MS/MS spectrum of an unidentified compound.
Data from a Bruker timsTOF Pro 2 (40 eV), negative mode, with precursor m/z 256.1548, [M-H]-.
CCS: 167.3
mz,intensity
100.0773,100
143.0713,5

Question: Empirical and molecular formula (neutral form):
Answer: C13H23NO4
Question: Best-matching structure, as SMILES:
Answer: CC(C)(C)C(=O)NCC(CC1CCOC1)C(=O)O
